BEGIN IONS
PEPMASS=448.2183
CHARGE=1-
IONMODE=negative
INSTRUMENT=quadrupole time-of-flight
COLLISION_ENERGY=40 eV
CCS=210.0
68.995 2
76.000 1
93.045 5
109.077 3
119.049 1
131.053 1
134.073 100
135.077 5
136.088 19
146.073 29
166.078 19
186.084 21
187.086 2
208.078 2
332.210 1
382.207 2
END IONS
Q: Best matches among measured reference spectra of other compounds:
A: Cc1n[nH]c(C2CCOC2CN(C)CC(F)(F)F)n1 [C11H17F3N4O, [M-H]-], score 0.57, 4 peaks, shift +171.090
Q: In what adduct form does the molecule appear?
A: [M+HCOO]-
Q: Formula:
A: C18H28F3N5O2
Q: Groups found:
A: amide, urea, piperidine, pyrazole, trifluoromethyl
Q: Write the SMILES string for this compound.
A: Cc1nn(C)c(C)c1C(NC(=O)NC1CCN(C(=O)C(C)C)CC1)C(F)(F)F
